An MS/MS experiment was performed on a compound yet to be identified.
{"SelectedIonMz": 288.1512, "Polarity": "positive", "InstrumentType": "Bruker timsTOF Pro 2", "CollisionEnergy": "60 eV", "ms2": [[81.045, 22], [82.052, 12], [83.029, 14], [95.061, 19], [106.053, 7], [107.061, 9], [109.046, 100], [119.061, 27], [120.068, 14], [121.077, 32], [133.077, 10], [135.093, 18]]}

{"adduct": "[M+H]+", "formula": "C16H18FN3O", "smiles": "O=C(Cc1ccccc1F)NCC1CCc2nccn2C1", "name": "2-(2-fluorophenyl)-N-({5H,6H,7H,8H-imidazo[1,2-a]pyridin-6-yl}methyl)acetamide"}
